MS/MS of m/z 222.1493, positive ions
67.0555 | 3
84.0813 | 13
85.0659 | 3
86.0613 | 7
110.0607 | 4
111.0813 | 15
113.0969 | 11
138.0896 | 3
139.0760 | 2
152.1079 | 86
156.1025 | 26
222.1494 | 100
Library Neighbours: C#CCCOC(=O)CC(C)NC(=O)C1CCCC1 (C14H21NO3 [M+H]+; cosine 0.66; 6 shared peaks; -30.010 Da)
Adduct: [M+H-CH3OH]+
Candidate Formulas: C14H23NO3 (+1.8 ppm), C9H24ClN5O (+5.1 ppm), C8H24N5O2P (+5.8 ppm); 8 CHNOPSFCl formulas within 10 ppm
Formula: C14H23NO3
Fragments: 156.1025 C8H14NO2+; 152.1079 C9H14NO+; 113.0969 C7H13O+; 111.0813 C7H11O+; 84.0813 C5H10N+
Smiles: C=C(C)C1OCCC1C(=O)NC1CCCC1OC
Instrument: Bruker timsTOF Pro 2
Collision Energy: 20 eV
Ccs: 149.1
